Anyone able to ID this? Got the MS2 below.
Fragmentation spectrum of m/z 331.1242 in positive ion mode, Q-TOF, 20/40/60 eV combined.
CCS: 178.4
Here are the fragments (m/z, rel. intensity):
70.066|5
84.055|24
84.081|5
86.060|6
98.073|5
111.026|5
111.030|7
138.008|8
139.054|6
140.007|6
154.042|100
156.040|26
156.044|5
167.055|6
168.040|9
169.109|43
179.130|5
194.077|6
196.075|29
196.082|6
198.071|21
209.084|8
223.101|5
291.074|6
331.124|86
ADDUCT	[M+H]+
NEUTRAL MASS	330.1169
PRECURSOR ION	C15H24ClN2O2S+
FRAGMENTS	223.101 C12H16ClN2+, 209.084 C11H14ClN2+, 154.042 C8H9ClN+, 84.081 C5H10N+, 70.066 C4H8N+
FORMULA	C15H23ClN2O2S
GROUPS	sulfone; tertiary amine; aniline nitrogen; benzene ring; piperazine; aryl chloride
SMILES	CC(C)S(=O)(=O)CCN1CCN(c2ccc(Cl)cc2)CC1
